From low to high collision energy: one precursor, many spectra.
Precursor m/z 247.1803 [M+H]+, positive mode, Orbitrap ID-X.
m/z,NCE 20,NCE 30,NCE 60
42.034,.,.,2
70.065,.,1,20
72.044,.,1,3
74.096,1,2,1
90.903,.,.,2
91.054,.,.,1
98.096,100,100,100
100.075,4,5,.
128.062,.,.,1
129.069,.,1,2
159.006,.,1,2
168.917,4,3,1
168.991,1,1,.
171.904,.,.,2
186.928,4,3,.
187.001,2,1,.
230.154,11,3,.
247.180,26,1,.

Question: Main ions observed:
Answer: 230.154 C15H20NO+, 98.096 C6H12N+, 70.065 C4H8N+
Question: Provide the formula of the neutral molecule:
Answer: C15H22N2O
Question: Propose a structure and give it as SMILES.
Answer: C1(C(=O)Nc2c(C)cccc2C)CCCCN1C
Question: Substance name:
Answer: mepivacaine
